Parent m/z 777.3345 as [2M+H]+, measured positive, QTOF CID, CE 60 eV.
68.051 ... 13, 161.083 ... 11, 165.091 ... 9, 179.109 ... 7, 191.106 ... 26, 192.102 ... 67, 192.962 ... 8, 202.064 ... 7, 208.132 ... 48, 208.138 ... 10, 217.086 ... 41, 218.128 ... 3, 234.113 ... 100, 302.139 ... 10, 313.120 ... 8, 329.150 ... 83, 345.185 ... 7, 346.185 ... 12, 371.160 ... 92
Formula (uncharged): C20H24N2O6
Which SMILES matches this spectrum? COc1cc2c(cc1OC)C(CC(=O)O)N(C(=O)Cc1c(C)noc1C)CC2
